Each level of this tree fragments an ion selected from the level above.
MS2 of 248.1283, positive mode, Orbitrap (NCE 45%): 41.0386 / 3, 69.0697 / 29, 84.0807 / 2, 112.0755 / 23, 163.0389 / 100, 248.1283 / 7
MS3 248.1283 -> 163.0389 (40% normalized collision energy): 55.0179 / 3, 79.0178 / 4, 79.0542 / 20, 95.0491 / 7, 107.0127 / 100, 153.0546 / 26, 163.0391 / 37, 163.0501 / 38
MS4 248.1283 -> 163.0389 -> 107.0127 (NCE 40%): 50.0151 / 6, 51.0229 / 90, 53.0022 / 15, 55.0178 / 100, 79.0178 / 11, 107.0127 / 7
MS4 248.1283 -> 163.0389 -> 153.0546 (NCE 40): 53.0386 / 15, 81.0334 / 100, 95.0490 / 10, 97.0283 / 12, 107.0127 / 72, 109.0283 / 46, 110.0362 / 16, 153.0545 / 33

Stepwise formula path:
C14H18NO3+ -(C5H11N)-> C9H7O3+ -(C3H4O)-> C6H3O2+
Question: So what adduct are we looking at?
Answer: [M+H]+
Question: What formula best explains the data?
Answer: C14H17NO3
Question: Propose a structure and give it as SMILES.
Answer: O=C(c1ccc2c(c1)OCCO2)N1CCCCC1
